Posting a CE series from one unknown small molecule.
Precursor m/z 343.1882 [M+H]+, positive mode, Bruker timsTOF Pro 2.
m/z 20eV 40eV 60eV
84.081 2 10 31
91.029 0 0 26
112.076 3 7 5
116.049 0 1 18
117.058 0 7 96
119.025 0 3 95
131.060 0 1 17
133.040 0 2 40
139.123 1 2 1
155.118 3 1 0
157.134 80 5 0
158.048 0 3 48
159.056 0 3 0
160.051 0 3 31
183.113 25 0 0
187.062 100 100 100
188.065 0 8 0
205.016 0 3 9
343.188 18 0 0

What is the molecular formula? C17H22N6O2
Molecular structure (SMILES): CCNC(=O)C1CCCN(C(=O)Nc2ccc(-n3cccn3)nc2)C1
